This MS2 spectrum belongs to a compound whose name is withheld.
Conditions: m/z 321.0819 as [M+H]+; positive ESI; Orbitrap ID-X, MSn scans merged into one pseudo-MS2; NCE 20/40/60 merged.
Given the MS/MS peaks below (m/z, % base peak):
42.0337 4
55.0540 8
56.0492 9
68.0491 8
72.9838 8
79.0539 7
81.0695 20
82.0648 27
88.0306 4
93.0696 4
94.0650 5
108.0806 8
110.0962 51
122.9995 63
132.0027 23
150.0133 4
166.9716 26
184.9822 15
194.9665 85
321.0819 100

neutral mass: 320.0750
formula: C16H17ClN2OS
groups: amide, tertiary amine, benzene ring, piperidine, thiophene, aryl chloride
smiles: O=C(NC1CN2CCC1CC2)c1cc2cccc(Cl)c2s1
name: Encenicline
